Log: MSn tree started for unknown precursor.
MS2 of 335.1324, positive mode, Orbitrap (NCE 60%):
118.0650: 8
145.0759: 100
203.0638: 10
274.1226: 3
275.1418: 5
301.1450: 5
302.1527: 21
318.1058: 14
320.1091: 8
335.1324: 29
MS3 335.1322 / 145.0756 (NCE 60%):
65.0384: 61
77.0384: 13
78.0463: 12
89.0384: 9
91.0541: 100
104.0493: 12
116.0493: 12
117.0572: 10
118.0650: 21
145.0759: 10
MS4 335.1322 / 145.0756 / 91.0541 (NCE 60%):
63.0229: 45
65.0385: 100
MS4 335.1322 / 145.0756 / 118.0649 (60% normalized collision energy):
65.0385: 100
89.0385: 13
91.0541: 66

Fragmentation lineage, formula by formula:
C19H19N4S+, minus C10H10N2S gives C9H9N2+, minus C2H2N2 gives C7H7+
C19H19N4S+, minus C10H10N2S gives C9H9N2+, minus CHN gives C8H8N+
Ionized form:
[M+H]+
Formula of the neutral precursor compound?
C19H18N4S
Q: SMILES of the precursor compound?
Cc1ccc2nc(CSc3nc4c(cc3C#N)CCCC4)[nH]c2c1
